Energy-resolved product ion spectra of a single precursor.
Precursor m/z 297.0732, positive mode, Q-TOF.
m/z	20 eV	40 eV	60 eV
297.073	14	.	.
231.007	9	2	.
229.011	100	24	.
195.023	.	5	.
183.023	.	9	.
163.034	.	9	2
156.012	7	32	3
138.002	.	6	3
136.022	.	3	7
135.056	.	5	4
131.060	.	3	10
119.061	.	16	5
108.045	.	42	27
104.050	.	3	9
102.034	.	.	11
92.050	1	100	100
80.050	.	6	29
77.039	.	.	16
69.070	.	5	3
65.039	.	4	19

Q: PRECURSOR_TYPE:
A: [M+H]+
Q: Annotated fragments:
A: 229.011 C8H9N2O2S2+; 156.012 C6H6NO2S+; 119.061 C7H7N2+; 102.034 C7H4N+; 77.039 C6H5+
Q: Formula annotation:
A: C13H16N2O2S2
Q: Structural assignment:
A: O=S1(=O)NC(CSC2CCCC2)=Nc2ccccc21
Q: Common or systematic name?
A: 3-[(cyclopentylsulfanyl)methyl]-2H-1lambda6,2,4-benzothiadiazine-1,1-dione
